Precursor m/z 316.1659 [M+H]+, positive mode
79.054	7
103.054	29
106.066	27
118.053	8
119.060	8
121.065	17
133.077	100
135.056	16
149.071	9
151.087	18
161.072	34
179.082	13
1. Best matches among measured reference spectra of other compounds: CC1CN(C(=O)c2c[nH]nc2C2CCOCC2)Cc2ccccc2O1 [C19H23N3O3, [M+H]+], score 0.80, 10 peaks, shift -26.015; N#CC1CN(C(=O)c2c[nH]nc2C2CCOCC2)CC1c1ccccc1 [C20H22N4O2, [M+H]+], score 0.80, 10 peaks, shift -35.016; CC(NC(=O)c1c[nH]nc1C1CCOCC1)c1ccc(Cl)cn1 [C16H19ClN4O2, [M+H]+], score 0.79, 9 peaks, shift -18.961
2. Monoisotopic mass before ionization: 315.1583
3. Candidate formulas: C17H21N3O3 (+1.1 ppm), C11H27Cl2N5O (-2.0 ppm), C14H25ClF3NO (+3.0 ppm), C9H25N5O5S (+3.1 ppm); 34 CHNOPSFCl formulas within 10 ppm
4. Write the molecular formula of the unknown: C17H21N3O3
5. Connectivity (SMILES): [nH]1cc(C(=O)NC(CO)c2ccccc2)c(C2CCOCC2)n1
6. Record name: N-[(1S)-2-hydroxy-1-phenylethyl]-3-(oxan-4-yl)-1H-pyrazole-4-carboxamide
7. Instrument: Bruker timsTOF Pro 2
8. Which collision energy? 40 eV
9. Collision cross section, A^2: 173.6
